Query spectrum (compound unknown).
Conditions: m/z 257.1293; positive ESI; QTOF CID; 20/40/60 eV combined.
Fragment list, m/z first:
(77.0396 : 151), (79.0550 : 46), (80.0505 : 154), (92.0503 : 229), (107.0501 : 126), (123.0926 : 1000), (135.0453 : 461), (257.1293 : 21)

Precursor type [M+H]+; M(neutral) = 257.1293 - 1.0073 = 256.1220 Da.
10 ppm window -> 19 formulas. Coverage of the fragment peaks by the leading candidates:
C8H16N8S +0.6 ppm, 94%
C12H17FN2O3 -1.2 ppm, 100%
C15H16N2O2 +3.3 ppm, 100%
C10H17ClN6 +6.6 ppm, 79%
C12H20N2O2S -9.9 ppm, 100%
Result: C15H16N2O2 (+3.3 ppm, RDBE 9). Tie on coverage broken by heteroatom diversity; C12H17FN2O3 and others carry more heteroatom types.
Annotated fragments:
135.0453 C8H7O2+, loss of C7H10N2
123.0926 C7H11N2+, loss of C8H6O2
107.0501 C7H7O+, loss of C8H10N2O
92.0503 C6H6N+, loss of C9H11NO2
80.0505 C5H6N+, loss of C10H11NO2
79.0550 C6H7+, loss of C9H10N2O2
77.0396 C6H5+, loss of C9H12N2O2; phenyl
The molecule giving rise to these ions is C(c1ccccn1)N(C)C(=O)c1cc(C)ccc1O (C15H16N2O2).
